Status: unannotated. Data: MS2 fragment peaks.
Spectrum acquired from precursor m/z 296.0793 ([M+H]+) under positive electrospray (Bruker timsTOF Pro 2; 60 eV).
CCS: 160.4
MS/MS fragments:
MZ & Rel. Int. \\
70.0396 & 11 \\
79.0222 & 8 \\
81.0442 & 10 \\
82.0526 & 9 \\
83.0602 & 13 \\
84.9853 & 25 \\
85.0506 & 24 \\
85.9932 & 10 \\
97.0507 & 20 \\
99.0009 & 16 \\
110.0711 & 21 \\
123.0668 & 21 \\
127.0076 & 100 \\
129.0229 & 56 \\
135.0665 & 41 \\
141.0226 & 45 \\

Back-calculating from [M+H]+, 296.0793 - 1.0073 yields a neutral mass of 295.0720 Da.
Mass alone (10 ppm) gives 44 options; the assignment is C9H12F3N5OS, error +1.9 ppm, RDBE 5.
Main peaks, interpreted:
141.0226 C4H5N4S+, loss of C5H8F3NO
129.0229 C3H5N4S+, loss of C6H8F3NO
127.0076 C3H3N4S+, loss of C6H10F3NO
123.0668 C5H7N4+, loss of C4H6F3NOS
110.0711 C5H8N3+, loss of C4H5F3N2OS
97.0507 C3H5N4+, loss of C6H8F3NOS
85.0506 C2H5N4+, loss of C7H8F3NOS
Bond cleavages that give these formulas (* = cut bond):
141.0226 *CSc1nnc(N)n1C*
123.0668 *c1nnc(N)n1CC=C
110.0711 *c1nnc(*)n1CC=C
97.0507 *Cn1c(*)nnc1N
Result: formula C9H12F3N5OS, SMILES C=CCn1c(N)nnc1SCC(=O)NCC(F)(F)F
